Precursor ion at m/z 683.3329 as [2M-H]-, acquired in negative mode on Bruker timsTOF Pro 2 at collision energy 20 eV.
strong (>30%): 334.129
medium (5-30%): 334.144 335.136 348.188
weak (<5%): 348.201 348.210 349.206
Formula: C18H22N4O3
Precursor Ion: C36H43N8O6-
